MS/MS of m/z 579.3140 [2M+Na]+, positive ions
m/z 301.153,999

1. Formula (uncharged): C15H22N2O3
2. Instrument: Bruker timsTOF Pro 2
3. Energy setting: 60 eV
4. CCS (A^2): 235.6
